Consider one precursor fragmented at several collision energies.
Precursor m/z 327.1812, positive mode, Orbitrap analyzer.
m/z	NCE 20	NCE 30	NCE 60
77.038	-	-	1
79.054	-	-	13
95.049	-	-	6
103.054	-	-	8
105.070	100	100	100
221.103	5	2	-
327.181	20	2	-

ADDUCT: [M+H]+
FRAGMENTS: 105.070 C8H9+, 79.054 C6H7+
FORMULA: C18H22N4O2
SMILES: Cc1ccccc1CN(C)C(=O)c1ccnc(N2CCOCC2)n1
